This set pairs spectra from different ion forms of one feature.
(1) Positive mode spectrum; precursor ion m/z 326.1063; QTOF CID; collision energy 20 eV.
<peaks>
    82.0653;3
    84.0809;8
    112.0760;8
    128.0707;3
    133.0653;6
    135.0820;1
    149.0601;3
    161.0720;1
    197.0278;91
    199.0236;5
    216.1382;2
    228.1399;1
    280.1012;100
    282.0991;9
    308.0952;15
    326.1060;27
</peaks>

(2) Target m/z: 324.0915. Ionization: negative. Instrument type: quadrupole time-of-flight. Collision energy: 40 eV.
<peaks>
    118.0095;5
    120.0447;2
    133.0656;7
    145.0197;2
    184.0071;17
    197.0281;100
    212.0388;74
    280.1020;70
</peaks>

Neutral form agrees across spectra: 325.0990 from 326.1063 as [M+H]+, 325.0988 from 324.0915 as [M-H]-.
Q: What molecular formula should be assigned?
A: C15H19NO5S
Q: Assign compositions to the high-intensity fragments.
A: from the [M-H]- precursor, 280.1020 C14H18NO3S-; 212.0388 C9H10NO3S-; 197.0281 C9H9O3S-; 184.0071 C7H6NO3S-; 133.0656 C9H9O-
Q: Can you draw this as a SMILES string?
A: CC1(C(=O)O)CCN(S(=O)(=O)c2ccc3c(c2)CCCO3)C1
